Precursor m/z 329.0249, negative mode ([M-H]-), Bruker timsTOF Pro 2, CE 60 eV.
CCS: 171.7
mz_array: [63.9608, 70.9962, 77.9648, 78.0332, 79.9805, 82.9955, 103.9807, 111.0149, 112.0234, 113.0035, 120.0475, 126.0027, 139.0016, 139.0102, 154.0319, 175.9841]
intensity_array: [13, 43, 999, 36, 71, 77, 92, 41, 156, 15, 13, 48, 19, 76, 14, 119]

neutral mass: 330.0320
candidate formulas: C10H13F3N2O3S2 (+0.6 ppm), C11H6F4N6S (+3.3 ppm), C17H7N4O2P (+4.6 ppm), C9H12ClF5O5 (+8.6 ppm), C21H5F3O (+8.9 ppm); 110 CHNOPSFCl formulas within 10 ppm
formula: C10H13F3N2O3S2
fragments: 175.9841 C5H6NO2S2-, 79.9805 H2NO2S-, 77.9648 NO2S-
rdbe: 4
smiles: Cc1cc(S(N)(=O)=O)sc1C(=O)N(C)CCC(F)(F)F
